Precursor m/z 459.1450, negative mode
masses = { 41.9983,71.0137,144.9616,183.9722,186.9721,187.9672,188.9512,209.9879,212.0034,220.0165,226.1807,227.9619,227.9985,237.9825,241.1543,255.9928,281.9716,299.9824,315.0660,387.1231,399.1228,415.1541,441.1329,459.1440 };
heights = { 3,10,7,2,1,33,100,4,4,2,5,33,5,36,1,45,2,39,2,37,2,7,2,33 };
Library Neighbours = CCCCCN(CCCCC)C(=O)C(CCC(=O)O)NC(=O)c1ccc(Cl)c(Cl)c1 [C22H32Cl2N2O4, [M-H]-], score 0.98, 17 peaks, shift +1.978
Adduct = [M-H]-
Formula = C21H30Cl2N2O5
Precursor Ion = C21H29Cl2N2O5-
Class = Amino acids, peptides, and analogues
Name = Loxiglumide
Smiles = CCCCCN(CCCOC)C(=O)C(CCC(=O)O)NC(=O)c1ccc(Cl)c(Cl)c1
Instrument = Orbitrap ID-X
Collision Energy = NCE 30%
